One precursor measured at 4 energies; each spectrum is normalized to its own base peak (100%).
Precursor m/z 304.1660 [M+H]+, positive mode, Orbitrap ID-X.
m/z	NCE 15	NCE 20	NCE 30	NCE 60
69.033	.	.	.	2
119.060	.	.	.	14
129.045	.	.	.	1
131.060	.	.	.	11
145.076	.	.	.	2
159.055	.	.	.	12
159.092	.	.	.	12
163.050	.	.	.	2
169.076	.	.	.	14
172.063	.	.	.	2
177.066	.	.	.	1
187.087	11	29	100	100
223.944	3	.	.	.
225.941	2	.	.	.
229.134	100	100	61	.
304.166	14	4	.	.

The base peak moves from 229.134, C14H17N2O+, at the lowest energy to 187.087, C11H11N2O+, at the highest.
formula	C16H21N3O3
name	Bamaquimast
smiles	CCCn1c(=O)c(CCCOC(=O)NC)nc2ccccc21
